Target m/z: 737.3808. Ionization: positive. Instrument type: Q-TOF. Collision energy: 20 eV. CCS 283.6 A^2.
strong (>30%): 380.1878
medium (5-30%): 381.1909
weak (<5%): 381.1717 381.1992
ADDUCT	[2M+Na]+
NEUTRAL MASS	357.1965
FORMULA	C19H24FN5O
